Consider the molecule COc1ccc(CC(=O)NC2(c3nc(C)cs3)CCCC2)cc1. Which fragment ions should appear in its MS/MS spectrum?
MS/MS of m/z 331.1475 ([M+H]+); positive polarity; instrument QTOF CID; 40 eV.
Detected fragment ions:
+++ (> 30 %): m/z 166.0693 [C9H12NS+]
++ (5–30 %): m/z 100.0227 [C4H6NS+],121.0657 [C8H9O+]
+ (≤ 5 %): m/z 112.0225 [C5H6NS+],138.0381 [C7H8NS+],164.0538 [C9H10NS+]
Ion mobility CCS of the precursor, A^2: 178.0
